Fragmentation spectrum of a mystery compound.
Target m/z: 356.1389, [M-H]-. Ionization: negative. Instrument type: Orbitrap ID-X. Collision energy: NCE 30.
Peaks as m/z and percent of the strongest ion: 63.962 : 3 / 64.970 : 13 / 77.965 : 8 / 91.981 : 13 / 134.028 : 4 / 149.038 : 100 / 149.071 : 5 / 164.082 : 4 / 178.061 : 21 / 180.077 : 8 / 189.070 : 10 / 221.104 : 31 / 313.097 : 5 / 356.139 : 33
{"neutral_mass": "357.1471", "fragments": "221.104 C10H13N4O2-; 178.061 C8H8N3O2-; 149.038 C4H9N2O2S-; 91.981 CH2NO2S-; 64.970 HO2S-", "formula": "C14H23N5O4S", "rdbe": "6", "groups": "aniline nitrogen, sulfonamide, pyrrolidine, pyrimidine", "smiles": "Cn1c(N2CCC(NS(=O)(=O)N3CCCC3)C2)cc(=O)n(C)c1=O"}
